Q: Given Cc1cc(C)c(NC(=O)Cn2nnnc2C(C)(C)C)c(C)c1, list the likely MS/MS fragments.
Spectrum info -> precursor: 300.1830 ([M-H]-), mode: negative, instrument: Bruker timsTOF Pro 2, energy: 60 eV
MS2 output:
125.083	44 (C5H9N4-)
99.082	4
97.078	100
81.045	5
CCS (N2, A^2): 180.7
